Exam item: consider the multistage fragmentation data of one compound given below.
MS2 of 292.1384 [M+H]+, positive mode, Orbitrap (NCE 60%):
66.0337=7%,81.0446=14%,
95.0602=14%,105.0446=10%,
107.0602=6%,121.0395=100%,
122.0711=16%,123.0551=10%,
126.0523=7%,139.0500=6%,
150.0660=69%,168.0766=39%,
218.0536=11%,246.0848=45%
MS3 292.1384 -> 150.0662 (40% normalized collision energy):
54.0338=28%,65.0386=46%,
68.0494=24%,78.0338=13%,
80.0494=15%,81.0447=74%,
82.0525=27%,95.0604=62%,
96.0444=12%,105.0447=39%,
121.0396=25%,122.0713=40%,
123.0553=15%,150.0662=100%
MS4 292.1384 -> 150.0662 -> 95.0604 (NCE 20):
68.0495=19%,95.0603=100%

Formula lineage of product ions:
C11H17F3N5O+ -(C4H9F3N2)-> C7H8N3O+ -(C2HNO)-> C5H7N2+
Formula: C11H16F3N5O
Smiles: NCCC(NC(=O)c1n[nH]c2c1CNCC2)C(F)(F)F
